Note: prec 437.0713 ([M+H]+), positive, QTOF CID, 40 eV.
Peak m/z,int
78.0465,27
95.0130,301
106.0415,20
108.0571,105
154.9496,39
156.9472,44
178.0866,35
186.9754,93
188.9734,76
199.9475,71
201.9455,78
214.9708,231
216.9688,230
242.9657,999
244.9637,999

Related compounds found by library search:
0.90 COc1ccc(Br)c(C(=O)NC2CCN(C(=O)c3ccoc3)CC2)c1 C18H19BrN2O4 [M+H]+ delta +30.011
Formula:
C19H21BrN2O5
Give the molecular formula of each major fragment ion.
242.9657 C9H8BrO3+, 214.9708 C8H8BrO2+, 186.9754 C7H8BrO+, 108.0571 C7H8O+, 95.0130 C5H3O2+
Contained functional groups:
amide, methoxy, benzene ring, piperidine, furan, aryl bromide
Enter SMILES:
COc1cc(C(=O)NC2CCN(C(=O)c3ccoc3)CC2)cc(OC)c1Br
